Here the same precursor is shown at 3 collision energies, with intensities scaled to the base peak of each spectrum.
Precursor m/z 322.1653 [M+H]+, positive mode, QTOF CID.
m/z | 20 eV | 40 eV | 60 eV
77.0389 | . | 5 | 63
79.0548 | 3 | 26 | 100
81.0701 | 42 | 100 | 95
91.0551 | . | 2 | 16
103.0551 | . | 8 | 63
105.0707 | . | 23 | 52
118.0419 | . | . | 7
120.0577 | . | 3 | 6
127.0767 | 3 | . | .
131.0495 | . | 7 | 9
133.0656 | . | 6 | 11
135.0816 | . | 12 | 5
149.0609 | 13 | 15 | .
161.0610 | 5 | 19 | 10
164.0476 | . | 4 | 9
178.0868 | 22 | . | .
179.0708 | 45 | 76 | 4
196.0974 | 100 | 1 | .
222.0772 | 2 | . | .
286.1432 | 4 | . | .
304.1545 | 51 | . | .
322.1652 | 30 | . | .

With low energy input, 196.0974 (C10H14NO3+) is the prominent product ion; with high energy input, 79.0548 (C6H7+) is.
Question: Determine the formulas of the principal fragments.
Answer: 304.1545 C17H22NO4+; 196.0974 C10H14NO3+; 179.0708 C10H11O3+; 178.0868 C10H12NO2+; 161.0610 C10H9O2+; 149.0609 C9H9O2+; 135.0816 C9H11O+; 133.0656 C9H9O+
Question: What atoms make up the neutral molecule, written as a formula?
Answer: C17H23NO5
Question: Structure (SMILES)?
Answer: COc1cc(C(=O)O)ccc1CCNC(=O)C1CCC(O)CC1
